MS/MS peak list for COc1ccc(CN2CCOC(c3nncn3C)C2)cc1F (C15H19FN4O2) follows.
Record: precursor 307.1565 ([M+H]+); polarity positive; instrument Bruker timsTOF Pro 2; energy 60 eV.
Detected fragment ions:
77.039 [59]
83.029 [2]
91.055 [10]
95.029 [4]
96.038 [30]
105.034 [25]
109.046 [15]
124.033 [14]
139.056 [100]
Collision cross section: 169.7
